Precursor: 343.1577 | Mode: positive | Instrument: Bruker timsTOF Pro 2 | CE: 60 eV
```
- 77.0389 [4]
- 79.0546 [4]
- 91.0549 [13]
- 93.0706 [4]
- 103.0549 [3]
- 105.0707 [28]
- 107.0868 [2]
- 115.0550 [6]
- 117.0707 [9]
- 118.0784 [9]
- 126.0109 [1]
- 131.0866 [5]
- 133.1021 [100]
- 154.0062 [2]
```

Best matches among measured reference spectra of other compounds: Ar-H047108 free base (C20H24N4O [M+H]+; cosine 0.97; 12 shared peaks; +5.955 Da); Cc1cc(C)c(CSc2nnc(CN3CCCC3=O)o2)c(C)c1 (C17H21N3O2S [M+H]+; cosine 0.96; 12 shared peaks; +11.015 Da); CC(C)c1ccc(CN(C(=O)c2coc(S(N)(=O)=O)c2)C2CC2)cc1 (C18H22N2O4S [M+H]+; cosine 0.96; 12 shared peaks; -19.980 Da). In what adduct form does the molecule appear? [M+H]+. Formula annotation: C20H23ClN2O. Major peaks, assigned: 133.1021 C10H13+, 105.0707 C8H9+, 91.0549 C7H7+. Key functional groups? amide, aniline nitrogen, benzene ring, aryl chloride. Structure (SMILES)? c1c(C)cc(C)c(CNc2ccc(C(=O)NC3CC3)c(Cl)c2)c1C.
